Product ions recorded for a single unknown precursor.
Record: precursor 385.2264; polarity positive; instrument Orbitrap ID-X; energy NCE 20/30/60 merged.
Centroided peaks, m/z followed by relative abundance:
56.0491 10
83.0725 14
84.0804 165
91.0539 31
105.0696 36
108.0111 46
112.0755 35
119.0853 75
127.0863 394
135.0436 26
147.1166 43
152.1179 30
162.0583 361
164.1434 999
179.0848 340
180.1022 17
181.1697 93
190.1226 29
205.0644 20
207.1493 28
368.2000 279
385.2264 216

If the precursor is [M+H]+, then M = 385.2264 - 1.0073 = 384.2191 Da.
Of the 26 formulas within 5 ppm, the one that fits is C18H32N4O3S (-1.0 ppm, RDBE 5).
Assign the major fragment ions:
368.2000 C18H30N3O3S+, loss of ammonia (H3N)
181.1697 C11H21N2+, loss of C7H12N2O3S
179.0848 C6H15N2O2S+, loss of C12H18N2O
164.1434 C11H18N+, loss of C7H15N3O3S
162.0583 C6H12NO2S+, loss of C12H21N3O
127.0863 C6H11N2O+, loss of C12H22N2O2S
119.0853 C9H11+, loss of C9H22N4O3S
108.0111 C2H6NO2S+, loss of C16H27N3O
84.0804 C5H10N+, loss of C13H23N3O3S
Cleavage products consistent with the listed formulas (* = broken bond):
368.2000 *C1(CNC(=O)NCC2CCCN2S(C)(=O)=O)C2CC3CC(C2)CC1C3
181.1697 *NCC1(N)C2CC3CC(C2)CC1C3
179.0848 *NCC1CCCN1S(C)(=O)=O
164.1434 *CC1(N)C2CC3CC(C2)CC1C3
Assigned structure CS(=O)(=O)N1CCCC1CNC(=O)NCC1(N)C2CC3CC(C2)CC1C3; molecular formula C18H32N4O3S.
